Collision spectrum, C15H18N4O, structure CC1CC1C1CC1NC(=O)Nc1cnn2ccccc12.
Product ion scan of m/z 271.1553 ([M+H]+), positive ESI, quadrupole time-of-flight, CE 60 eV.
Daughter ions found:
| m/z | rel. int. |
|---|---|
| 77.039 | 2 |
| 78.034 | 36 |
| 79.042 | 3 |
| 80.050 | 78 |
| 82.066 | 3 |
| 90.034 | 9 |
| 105.046 | 100 |
| 107.061 | 92 |
| 117.045 | 26 |
| 118.054 | 2 |
| 132.057 | 46 |
| 133.040 | 13 |
| 134.071 | 3 |
| 160.052 | 8 |
CCS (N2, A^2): 168.3
